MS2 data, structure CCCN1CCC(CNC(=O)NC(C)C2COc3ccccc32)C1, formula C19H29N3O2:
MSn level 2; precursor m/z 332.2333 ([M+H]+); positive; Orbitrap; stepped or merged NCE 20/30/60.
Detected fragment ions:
mass=169.134, height=1000 <C9H17N2O+>
mass=126.128, height=200 <C8H16N+>
mass=332.233, height=198 <C19H30N3O2+>
mass=91.054, height=105 <C7H7+>
mass=124.112, height=102 <C8H14N+>
mass=84.081, height=97 <C5H10N+>
mass=143.154, height=97 <C8H19N2+>
mass=82.065, height=70 <C5H8N+>
mass=127.086, height=49 <C6H11N2O+>
mass=55.054, height=35 <C4H7+>
mass=72.081, height=31 <C4H10N+>
mass=98.096, height=28 <C6H12N+>
mass=56.049, height=26 <C3H6N+>
